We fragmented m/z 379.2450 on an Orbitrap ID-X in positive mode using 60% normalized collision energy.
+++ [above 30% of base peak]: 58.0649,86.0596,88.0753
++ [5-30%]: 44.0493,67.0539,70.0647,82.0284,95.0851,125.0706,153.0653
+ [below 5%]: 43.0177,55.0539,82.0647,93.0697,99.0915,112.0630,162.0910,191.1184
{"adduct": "[M+H]+", "formula": "C18H30N6O3", "smiles": "CN(C)C(=O)Cn1cc(C(=O)NCC2(N3CCOCC3)CCCCC2)nn1"}
